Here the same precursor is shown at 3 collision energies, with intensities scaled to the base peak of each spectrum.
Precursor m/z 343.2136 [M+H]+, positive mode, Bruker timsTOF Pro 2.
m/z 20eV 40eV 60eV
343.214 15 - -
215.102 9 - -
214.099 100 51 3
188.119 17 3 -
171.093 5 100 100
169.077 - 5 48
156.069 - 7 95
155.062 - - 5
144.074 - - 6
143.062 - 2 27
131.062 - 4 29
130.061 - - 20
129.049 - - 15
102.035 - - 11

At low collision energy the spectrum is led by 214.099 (C12H12N3O+); at high energy, 171.093 (C11H11N2+) takes over.
Product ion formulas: 214.099 C12H12N3O+, 188.119 C11H14N3+, 171.093 C11H11N2+, 169.077 C11H9N2+, 156.069 C10H8N2+, 143.062 C9H7N2+, 131.062 C8H7N2+, 102.035 C7H4N+. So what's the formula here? C19H26N4O2. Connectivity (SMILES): COCC1(CNC(=O)NCc2nc3ccccc3n2C2CC2)CCC1.
